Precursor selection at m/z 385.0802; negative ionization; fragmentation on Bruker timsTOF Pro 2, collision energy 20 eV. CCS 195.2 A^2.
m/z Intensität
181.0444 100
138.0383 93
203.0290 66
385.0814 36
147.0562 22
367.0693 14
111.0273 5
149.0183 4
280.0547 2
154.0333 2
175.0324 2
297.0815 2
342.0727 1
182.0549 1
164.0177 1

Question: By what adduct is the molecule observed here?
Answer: [M-H]-
Question: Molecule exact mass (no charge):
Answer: 386.0871
Question: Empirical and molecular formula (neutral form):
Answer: C18H18N4O2S2
Question: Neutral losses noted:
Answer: H2O (water) to 367.0693
Question: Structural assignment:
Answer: CC(Sc1nc2ccccc2[nH]1)C(=O)Nc1sc2c(c1C(N)=O)CCC2
Question: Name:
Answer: 2-[2-(1H-1,3-benzodiazol-2-ylsulfanyl)propanamido]-4H,5H,6H-cyclopenta[b]thiophene-3-carboxamide
